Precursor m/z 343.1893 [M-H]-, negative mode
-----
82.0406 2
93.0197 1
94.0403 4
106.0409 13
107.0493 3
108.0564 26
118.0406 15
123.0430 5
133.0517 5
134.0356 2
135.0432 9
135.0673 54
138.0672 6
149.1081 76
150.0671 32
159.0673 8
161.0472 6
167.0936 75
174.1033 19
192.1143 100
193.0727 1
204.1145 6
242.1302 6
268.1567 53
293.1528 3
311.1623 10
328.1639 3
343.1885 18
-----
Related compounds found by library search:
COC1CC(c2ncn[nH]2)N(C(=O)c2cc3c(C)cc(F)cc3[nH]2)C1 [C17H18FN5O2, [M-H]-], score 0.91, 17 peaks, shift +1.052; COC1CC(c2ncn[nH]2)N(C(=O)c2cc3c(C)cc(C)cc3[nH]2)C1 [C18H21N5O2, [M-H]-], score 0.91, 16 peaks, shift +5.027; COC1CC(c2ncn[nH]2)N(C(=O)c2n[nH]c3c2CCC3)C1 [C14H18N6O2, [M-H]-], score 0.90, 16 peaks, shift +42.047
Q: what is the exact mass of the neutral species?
344.1961
From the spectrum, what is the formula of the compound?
C17H24N6O2
Elucidated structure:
O(C)C1CC(c2ncn[nH]2)N(C(=O)c2cc(C3CCCCC3)n[nH]2)C1
Which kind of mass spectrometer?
Bruker timsTOF Pro 2
CE:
40 eV
Collision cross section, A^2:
192.7
